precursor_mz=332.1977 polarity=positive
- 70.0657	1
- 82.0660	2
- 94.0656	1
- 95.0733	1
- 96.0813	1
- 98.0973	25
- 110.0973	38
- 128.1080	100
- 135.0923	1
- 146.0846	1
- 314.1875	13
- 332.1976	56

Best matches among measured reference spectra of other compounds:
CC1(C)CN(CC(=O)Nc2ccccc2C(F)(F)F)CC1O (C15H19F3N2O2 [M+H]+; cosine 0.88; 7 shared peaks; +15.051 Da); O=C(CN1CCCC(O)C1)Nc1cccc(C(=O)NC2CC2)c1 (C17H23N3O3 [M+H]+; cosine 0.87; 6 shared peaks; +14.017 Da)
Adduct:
[M+H]+
What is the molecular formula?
C18H25N3O3
Annotated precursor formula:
C18H26N3O3+
What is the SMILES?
CC1(O)CCCN(CC(=O)N2c3ccccc3NC(=O)C2(C)C)C1
Instrument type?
Bruker timsTOF Pro 2
Energy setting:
stepped 20/40/60 eV
CCS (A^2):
182.9
